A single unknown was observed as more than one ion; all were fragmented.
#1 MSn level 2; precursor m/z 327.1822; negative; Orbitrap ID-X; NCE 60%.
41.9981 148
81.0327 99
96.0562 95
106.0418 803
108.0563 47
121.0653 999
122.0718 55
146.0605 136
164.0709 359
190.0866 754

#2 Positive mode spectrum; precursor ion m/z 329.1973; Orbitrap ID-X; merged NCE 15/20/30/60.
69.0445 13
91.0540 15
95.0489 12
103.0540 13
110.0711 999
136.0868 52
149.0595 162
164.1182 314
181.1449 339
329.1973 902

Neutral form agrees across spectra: 328.1895 from 327.1822 as [M-H]-, 328.1900 from 329.1973 as [M+H]+.
1. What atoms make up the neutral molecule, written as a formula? C18H24N4O2
2. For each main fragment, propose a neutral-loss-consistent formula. from the [M-H]- precursor, 190.0866 C11H12NO2-; 164.0709 C9H10NO2-; 146.0605 C9H8NO-; 121.0653 C8H9O-; 41.9981 CNO-
3. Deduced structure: CCc1ccc(O)c(C(=O)NC2CCN(c3nccn3C)CC2)c1
